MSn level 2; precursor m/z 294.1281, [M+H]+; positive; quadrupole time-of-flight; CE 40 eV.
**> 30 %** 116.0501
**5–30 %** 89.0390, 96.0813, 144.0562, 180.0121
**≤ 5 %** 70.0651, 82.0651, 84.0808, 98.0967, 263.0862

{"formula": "C14H19N3O2S", "smiles": "CNCC1CCCN1S(=O)(=O)c1ccc(C#N)cc1C"}
